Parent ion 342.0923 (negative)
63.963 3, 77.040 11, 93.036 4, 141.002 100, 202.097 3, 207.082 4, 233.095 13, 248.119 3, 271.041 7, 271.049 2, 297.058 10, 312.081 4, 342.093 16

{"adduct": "[M-H]-", "neutral_mass": "343.0991", "formula": "C17H17N3O3S", "fragments": "312.081 C16H14N3O2S-; 202.097 C11H12N3O-; 141.002 C6H5O2S-; 77.040 C6H5-; 63.963 O2S-", "neutral_losses": "CH2O (formaldehyde) to 312.081", "smiles": "c12cc(NS(=O)(=O)c3ccccc3)ccc1[nH]c(C1CCCO1)n2", "instrument": "Bruker timsTOF Pro 2", "collision_energy": "40 eV", "ccs": "186.4"}
